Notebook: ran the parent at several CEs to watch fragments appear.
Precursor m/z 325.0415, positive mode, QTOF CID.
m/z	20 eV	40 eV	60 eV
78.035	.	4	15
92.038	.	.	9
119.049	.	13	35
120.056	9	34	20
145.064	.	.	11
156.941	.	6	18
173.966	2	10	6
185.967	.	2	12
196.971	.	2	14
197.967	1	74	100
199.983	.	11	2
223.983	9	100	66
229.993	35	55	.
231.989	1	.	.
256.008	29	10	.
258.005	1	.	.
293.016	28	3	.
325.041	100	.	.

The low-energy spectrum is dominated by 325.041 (C11H14BrN6O+), the high-energy spectrum by 197.967 (C6H5BrN3+).
Question: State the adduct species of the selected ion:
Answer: [M+H]+
Question: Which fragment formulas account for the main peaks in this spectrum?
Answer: 293.016 C10H10BrN6+; 256.008 C9H11BrN3O+; 229.993 C7H9BrN3O+; 223.983 C8H7BrN3+; 199.983 C6H7BrN3+; 197.967 C6H5BrN3+; 196.971 C7H6BrN2+; 185.967 C5H5BrN3+
Question: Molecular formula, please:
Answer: C11H13BrN6O
Question: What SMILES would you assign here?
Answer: c1n[nH]c(C2CC(OC)CN2c2ncc(Br)cn2)n1
Question: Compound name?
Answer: 5-bromo-2-[(2S,4R)-4-methoxy-2-(1H-1,2,4-triazol-5-yl)pyrrolidin-1-yl]pyrimidine
